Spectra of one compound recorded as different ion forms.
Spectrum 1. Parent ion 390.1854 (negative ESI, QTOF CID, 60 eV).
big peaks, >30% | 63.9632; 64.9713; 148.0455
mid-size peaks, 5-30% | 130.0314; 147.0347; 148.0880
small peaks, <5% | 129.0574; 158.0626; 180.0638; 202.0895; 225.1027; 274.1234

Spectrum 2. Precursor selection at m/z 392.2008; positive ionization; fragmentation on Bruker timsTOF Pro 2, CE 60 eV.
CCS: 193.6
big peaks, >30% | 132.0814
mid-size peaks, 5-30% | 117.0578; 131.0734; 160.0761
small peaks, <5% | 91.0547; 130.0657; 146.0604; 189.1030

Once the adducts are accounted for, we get 391.1927 from 390.1854 as [M-H]-; 391.1935 from 392.2008 as [M+H]+.
Q: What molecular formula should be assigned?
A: C20H29N3O3S
Q: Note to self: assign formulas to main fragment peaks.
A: from the [M+H]+ precursor, 160.0761 C10H10NO+; 132.0814 C9H10N+; 131.0734 C9H9N+; 117.0578 C8H7N+
Q: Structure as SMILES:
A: CN1CCc2ccc(C(=O)N3CCCC(S(=O)(=O)NC4CCCC4)C3)cc21
